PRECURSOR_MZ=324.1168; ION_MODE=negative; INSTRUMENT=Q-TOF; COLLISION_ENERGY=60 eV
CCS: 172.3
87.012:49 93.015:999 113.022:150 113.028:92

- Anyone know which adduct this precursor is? [M-H]-
- Formula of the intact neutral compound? C15H17F2N3O3
- Assign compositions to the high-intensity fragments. 113.022 C6H3F2-, 93.015 C6H2F-
- Which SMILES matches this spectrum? O=C1CN(C(=O)CCCNC(=O)c2ccc(F)cc2F)CCN1
